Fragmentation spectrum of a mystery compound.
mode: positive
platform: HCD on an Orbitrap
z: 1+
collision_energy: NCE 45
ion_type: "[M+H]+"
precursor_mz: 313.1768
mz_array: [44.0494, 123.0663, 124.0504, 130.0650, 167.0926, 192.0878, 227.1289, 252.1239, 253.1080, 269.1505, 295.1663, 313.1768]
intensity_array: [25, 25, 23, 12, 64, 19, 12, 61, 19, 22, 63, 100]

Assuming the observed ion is [M+H]+, M is 313.1768 - 1.0073 = 312.1695 Da.
A 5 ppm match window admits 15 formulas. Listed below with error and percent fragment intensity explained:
C12H25FN2O6 -0.5 ppm, 58%
C16H20N6O -1.1 ppm, 100%
C11H20F4N6 +3.1 ppm, 35%
C13H29FN2OS2 -3.2 ppm, 31%
C13H21FN6O2 -4.7 ppm, 49%
Fragment-based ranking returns C16H20N6O; error = -1.1 ppm, RDBE = 10.
Top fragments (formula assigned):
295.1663 C16H19N6+, loss of water (H2O)
269.1505 C14H17N6+, loss of C2H4O
252.1239 C14H14N5+, loss of C2H7NO
192.0878 C8H10N5O+, loss of C8H11N
44.0494 C2H6N+, loss of C14H15N5O
Substructures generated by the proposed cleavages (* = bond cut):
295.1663 *CCNc1nc(Nc2cc(C)cc(C)c2)nc2c1cnn2C
269.1505 *Nc1nc(Nc2cc(C)cc(C)c2)nc2c1cnn2C
252.1239 *c1nc(Nc2cc(C)cc(C)c2)nc2c1cnn2C
192.0878 *c1nc(NCCO)c2cnn(C)c2n1
Identified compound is 2-((6-((3,5-dimethylphenyl)amino)-1-methyl-1H-pyrazolo[3,4-d]pyrimidin-4-yl)amino)ethanol; C16H20N6O; Cc1cc(C)cc(Nc2nc(NCCO)c3cnn(C)c3n2)c1
